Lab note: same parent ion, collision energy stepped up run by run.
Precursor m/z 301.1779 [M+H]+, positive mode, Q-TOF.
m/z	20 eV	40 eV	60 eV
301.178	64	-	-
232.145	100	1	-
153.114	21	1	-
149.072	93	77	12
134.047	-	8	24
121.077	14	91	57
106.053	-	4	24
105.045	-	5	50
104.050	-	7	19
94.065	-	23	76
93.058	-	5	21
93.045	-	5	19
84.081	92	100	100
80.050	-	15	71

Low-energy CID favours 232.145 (C13H18N3O+), whereas high-energy CID favours 84.081 (C5H10N+).
{"fragments": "232.145 C13H18N3O+, 153.114 C7H13N4+, 149.072 C8H9N2O+, 121.077 C7H9N2+, 106.053 C6H6N2+, 105.045 C6H5N2+, 104.050 C7H6N+, 94.065 C6H8N+", "formula": "C15H20N6O", "smiles": "Cn1cc(C2CC2C(=O)N2CCCC(n3ccnn3)C2)cn1", "name": "rac-1-[(1R,2R)-2-(1-methyl-1H-pyrazol-4-yl)cyclopropanecarbonyl]-3-(1H-1,2,3-triazol-1-yl)piperidine"}
